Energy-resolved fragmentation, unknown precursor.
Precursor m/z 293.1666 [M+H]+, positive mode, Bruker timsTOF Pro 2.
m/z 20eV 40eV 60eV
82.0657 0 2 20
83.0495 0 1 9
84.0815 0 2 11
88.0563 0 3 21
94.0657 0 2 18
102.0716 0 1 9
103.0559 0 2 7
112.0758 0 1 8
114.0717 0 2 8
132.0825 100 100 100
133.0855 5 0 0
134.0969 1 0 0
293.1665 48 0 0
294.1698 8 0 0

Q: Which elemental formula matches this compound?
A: C16H21FN2O2
Q: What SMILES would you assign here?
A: O=C(CN1CC(F)CC1CO)N1CCc2ccccc2C1
